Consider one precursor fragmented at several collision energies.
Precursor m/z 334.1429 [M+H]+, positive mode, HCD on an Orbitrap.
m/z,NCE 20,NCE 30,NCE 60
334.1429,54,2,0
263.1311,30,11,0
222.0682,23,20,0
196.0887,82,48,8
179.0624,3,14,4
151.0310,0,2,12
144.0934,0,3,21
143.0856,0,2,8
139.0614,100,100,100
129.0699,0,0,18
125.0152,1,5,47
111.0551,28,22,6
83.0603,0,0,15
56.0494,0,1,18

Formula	C16H20ClN5O
Smiles	Cc1c(NC(=O)N2CCC(c3ccc(Cl)cc3)CC2)nnn1C
Name	4-(4-chlorophenyl)-N-(1,5-dimethyl-1H-1,2,3-triazol-4-yl)piperidine-1-carboxamide
